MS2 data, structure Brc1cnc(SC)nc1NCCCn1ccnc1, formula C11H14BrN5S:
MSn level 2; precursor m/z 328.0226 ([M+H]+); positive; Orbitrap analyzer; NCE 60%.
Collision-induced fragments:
231.954 1.00 <C6H7BrN3S+>
202.927 0.24 <C5H4BrN2S+>
259.985 0.15 <C8H11BrN3S+>
158.955 0.05 <C4H4BrN2+>
131.944 0.04
183.951 0.02 <C5H3BrN3+>
213.998 0.02 <C7H9BrN3+>
